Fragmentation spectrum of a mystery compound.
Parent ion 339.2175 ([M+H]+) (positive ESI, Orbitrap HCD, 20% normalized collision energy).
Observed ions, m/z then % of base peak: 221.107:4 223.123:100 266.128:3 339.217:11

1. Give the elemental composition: C20H26N4O
2. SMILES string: CCN(CC)C(=O)NC1C=C2c3cccc4[nH]cc(c34)CC2N(C)C1
3. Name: Lisuride
